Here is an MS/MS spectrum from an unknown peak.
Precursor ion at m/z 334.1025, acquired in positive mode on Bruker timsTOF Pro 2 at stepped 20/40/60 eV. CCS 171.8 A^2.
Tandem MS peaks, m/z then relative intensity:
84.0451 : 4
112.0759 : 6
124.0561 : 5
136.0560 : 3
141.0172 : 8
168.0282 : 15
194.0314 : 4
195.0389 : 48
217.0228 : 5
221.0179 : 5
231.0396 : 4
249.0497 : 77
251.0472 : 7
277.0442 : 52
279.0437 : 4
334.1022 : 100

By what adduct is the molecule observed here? [M+H]+. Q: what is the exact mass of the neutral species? 333.0947. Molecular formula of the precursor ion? C16H17FN3O2S+. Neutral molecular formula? C16H16FN3O2S. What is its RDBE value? 10. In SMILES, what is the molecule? CCN1CC(C(=O)Nc2scnc2-c2ccc(F)cc2)CC1=O.
